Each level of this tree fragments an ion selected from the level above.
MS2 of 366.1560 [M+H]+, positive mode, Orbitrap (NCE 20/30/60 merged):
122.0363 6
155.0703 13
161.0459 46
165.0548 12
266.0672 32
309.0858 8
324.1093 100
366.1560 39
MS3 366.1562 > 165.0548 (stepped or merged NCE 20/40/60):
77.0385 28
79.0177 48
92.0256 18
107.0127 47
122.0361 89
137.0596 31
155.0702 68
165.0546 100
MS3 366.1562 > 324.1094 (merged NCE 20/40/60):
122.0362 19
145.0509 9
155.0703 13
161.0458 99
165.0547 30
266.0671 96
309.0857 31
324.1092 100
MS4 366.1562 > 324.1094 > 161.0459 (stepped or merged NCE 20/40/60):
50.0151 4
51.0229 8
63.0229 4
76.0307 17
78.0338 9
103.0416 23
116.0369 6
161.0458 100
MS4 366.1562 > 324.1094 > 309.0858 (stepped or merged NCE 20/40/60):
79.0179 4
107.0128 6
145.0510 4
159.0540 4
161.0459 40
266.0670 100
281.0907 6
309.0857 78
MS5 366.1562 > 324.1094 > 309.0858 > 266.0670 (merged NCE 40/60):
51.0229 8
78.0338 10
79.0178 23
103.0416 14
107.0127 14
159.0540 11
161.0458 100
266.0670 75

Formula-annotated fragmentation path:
C19H20N5O3+ -(C3H6)-> C16H14N5O3+ -(CH3)-> C15H11N5O3+
{"formula": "C19H19N5O3", "name": "6-[5-(3,5-DIMETHOXYPHENYL)-1,2,4-OXADIAZOL-3-YL]-1-(PROPAN-2-YL)-1H-1,2,3-BENZOTRIAZOLE", "smiles": "COc1cc(OC)cc(-c2nc(-c3ccc4nnn(C(C)C)c4c3)no2)c1"}
